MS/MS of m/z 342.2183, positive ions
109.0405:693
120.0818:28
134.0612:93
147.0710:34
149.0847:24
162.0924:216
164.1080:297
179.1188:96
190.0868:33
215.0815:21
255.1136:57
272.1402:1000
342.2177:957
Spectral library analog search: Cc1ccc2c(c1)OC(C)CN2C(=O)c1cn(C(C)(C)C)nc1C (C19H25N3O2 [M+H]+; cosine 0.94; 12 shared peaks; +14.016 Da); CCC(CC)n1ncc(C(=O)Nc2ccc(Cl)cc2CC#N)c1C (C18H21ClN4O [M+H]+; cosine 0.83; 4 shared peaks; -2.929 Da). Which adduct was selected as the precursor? [M+H]+. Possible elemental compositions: C20H27N3O2 (+2.0 ppm), C10H25F2N9O2 (+3.2 ppm), C14H32ClN3O4 (+8.5 ppm), C10H31N9S2 (-9.8 ppm); 30 CHNOPSFCl formulas within 10 ppm. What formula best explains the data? C20H27N3O2. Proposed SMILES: CCC(CC)n1ncc(C(=O)N2CC(C)Oc3cc(C)ccc32)c1C. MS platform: Bruker timsTOF Pro 2. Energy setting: stepped 20/40/60 eV. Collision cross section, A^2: 185.4.
